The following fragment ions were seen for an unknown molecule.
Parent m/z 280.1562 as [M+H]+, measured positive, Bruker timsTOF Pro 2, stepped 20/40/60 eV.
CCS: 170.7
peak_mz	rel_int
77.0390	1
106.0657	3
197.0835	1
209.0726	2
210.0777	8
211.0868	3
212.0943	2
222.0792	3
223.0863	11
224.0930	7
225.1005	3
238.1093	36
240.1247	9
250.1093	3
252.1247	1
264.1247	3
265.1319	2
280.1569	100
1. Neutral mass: 279.1484
2. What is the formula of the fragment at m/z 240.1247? C13H14N5+
3. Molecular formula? C16H17N5
4. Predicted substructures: aniline nitrogen, benzene ring, imidazole, pyrimidine
5. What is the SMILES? CCc1cccc(Nc2ncnc3c2ncn3C2CC2)c1
6. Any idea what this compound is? 9-cyclopropyl-N-(3-ethylphenyl)-9H-purin-6-amine
